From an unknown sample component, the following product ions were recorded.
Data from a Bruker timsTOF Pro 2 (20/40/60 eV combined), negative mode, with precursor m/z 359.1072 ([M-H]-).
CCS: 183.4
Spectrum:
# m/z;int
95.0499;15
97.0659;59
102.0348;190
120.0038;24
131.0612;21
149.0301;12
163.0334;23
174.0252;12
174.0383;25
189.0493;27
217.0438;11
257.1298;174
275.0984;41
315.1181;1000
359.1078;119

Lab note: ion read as [M-H]-, so M = 359.1072 + 1.0073 = 360.1145 Da.
Mass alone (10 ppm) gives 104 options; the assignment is C18H20N2O4S, error +0.3 ppm, RDBE 10.
What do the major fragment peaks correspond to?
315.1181 C17H19N2O2S-, loss of carbon dioxide (CO2)
102.0348 C7H4N-, loss of C11H15NO4S
97.0659 C6H9O-, loss of C12H10N2O3S
Structural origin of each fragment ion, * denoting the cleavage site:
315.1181 *c1csc(-c2cccc(CNC(=O)C3(O)CCCCC3)c2)n1
102.0348 *NCc1cccc(*)c1
97.0659 *C1(O)CCCCC1
Output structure O=C(O)c1csc(-c2cccc(CNC(=O)C3(O)CCCCC3)c2)n1, formula C18H20N2O4S.
